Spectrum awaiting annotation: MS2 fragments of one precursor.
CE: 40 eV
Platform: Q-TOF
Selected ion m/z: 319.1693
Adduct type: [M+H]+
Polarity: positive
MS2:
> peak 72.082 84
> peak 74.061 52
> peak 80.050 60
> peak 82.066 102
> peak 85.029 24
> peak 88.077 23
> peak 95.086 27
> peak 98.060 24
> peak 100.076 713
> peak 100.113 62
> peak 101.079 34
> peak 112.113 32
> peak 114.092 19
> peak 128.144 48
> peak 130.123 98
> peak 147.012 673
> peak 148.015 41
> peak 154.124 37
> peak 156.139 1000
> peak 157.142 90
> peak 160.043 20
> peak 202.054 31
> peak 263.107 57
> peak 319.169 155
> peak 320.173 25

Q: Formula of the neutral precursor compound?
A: C14H26N2O4S
Q: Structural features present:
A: amide, tertiary amine, morpholine
Q: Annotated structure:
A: CC(C)CN1CCOC(CNC(=O)C2(S(C)(=O)=O)CC2)C1
Q: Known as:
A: 1-methanesulfonyl-N-{[4-(2-methylpropyl)morpholin-2-yl]methyl}cyclopropane-1-carboxamide
